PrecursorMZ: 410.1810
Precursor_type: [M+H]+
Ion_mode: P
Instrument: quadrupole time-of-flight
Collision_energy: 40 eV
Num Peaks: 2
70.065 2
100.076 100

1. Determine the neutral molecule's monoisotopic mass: 409.1726
2. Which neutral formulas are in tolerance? C20H27NO8 (+0.1 ppm), C14H28N5O7P (+2.7 ppm), C19H22F3N5O2 (+2.8 ppm), C18H32FNO4S2 (-4.8 ppm); 113 CHNOPSFCl formulas within 10 ppm
3. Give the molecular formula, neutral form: C19H22F3N5O2
4. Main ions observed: 100.076 C5H10NO+
5. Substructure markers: 100.076 = methylene-morpholinium
6. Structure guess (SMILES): O=C(CN1CCOCC1)N1CCN(c2nc(C(F)(F)F)nc3ccccc23)CC1
7. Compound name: 2-(morpholin-4-yl)-1-{4-[2-(trifluoromethyl)quinazolin-4-yl]piperazin-1-yl}ethan-1-one
